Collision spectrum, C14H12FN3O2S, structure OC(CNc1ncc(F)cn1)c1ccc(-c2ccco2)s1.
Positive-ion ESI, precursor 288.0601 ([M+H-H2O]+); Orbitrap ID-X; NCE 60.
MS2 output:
103.0541 (153), 114.0461 (98), 115.0301 (227), 131.0490 (151), 147.0262 (999), 163.0211 (116), 175.0212 (224), 226.0775 (347)
